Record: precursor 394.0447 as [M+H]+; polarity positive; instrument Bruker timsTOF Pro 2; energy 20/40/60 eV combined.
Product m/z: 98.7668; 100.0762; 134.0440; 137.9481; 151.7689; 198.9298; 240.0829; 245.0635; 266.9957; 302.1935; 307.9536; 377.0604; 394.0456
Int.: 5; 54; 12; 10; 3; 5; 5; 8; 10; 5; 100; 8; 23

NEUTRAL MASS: 393.0371
FRAGMENTS: 100.0762 C5H10NO+
FORMULA: C14H12Cl2F3N5O
SMILES: n1(-c2ncc(Cl)cc2Cl)ncc(C(=O)N2CCNCC2)c1C(F)(F)F
